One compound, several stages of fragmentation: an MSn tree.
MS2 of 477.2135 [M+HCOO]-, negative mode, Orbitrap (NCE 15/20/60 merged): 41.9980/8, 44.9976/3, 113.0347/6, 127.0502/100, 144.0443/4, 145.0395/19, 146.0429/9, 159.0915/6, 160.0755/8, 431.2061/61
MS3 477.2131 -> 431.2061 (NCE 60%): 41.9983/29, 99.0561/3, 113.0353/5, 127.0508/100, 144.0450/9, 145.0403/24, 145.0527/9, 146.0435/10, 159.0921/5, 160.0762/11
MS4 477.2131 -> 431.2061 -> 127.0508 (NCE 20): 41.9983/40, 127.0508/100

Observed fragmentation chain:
C26H29N4O5- -(CH2O2)-> C25H27N4O3- -(C20H20N2O)-> C5H7N2O2-
FORMULA: C25H28N4O3
SMILES: CCC(NC(=O)c1cc2cc(OC)ccc2n1C)C(=O)NCCc1c[nH]c2ccccc12
